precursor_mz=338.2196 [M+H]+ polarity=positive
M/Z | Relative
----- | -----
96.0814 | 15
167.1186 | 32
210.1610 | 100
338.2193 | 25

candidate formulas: C16H27N5O3 (+2.8 ppm), C16H35NO2S2 (+4.2 ppm), C14H24FN9 (-4.6 ppm), C11H28ClN9O (+5.3 ppm), C13H31N5O3S (-7.2 ppm); 15 CHNOPSFCl formulas within 10 ppm
formula: C16H27N5O3
smiles: CCN1CCN(C2CCN(Cc3nc(CCOC)no3)CC2)C1=O
instrument: Bruker timsTOF Pro 2
collision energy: 20 eV
ccs: 181.3
